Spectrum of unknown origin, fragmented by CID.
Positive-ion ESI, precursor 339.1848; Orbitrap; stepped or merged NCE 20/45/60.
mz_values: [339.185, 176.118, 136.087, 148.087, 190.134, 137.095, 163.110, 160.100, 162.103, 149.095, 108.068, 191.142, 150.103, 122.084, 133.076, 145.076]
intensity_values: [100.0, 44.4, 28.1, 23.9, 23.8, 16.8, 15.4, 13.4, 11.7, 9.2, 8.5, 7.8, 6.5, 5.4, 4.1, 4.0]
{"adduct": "[M+H]+", "formula": "C16H26N4O2S", "smiles": "Cc1ncnc(N2CCC(S(=O)(=O)N3CCCCC3)CC2)c1C"}
